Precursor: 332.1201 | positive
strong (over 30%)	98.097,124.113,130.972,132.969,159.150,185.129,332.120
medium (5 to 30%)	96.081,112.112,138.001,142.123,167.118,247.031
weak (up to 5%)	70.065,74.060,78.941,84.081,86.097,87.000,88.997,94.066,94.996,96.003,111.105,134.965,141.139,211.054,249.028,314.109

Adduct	[M+H]+
Formula	C14H22ClN3O2S
Fragments	185.129 C9H17N2O2+; 130.972 C5H4ClS+; 124.113 C8H14N+
Smiles	O=C(NCc1ccc(Cl)s1)NCC(O)CN1CCCCC1
Instrument	Bruker timsTOF Pro 2
Collision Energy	stepped 20/40/60 eV
Ccs	172.9
